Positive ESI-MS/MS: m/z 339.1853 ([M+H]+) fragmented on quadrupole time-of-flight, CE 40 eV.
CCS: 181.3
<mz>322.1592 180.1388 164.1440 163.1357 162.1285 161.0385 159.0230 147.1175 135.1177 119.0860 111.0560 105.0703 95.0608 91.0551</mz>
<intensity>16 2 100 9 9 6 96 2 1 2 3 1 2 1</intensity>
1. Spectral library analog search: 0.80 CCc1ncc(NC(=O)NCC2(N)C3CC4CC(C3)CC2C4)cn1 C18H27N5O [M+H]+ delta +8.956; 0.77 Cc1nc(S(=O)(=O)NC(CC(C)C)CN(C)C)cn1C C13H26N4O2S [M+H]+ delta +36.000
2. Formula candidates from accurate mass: C17H32Cl2O2 (+0.3 ppm), C24H22N2 (-0.8 ppm), C16H26N4O2S (+1.1 ppm), C18H24F2N2O2 (-7.6 ppm); 35 CHNOPSFCl formulas within 10 ppm
3. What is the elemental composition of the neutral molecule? C16H26N4O2S
4. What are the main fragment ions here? 322.1592 C16H24N3O2S+, 164.1440 C11H18N+, 163.1357 C11H17N+, 162.1285 C11H16N+
5. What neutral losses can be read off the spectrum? H3N (ammonia) to 322.1592
6. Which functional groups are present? primary amine, sulfonamide, pyrazole
7. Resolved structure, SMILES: Cc1n[nH]c(C)c1S(=O)(=O)NCC1(N)C2CC3CC(C2)CC1C3
